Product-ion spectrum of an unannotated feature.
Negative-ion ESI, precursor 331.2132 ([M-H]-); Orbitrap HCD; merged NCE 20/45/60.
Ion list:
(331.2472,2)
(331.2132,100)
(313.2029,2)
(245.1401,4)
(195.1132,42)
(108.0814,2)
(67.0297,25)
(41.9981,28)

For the [M-H]- case the neutral comes to 331.2132 + 1.0073 = 332.2205 Da.
The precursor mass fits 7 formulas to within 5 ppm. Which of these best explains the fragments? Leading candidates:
C13H29ClN8 +0.3 ppm, 71%
C18H28N4O2 -2.3 ppm, 100%
C11H25FN10O +2.4 ppm, 57%
C11H28N10S -4.3 ppm, 68%
Annotation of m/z 41.9981 as CNO- requires C18H28N4O2; C13H29ClN8 cannot supply it.
Formula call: C18H28N4O2 | -2.3 ppm | RDBE 7
Product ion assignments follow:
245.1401 C13H17N4O-, loss of C5H10O
195.1132 C10H15N2O2-, loss of C8H12N2
67.0297 C3H3N2-, loss of C15H24N2O2
41.9981 CNO-, loss of C17H27N3O; cyanate
Possible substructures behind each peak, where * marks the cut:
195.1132 *C(=O)NC1(C(N)=O)CCC(C)(C)CC1
67.0297 *c1ccnn1*
Structure: CC1(C)CCC(NC(=O)c2ccnn2C2CCCC2)(C(N)=O)CC1 (C18H28N4O2).
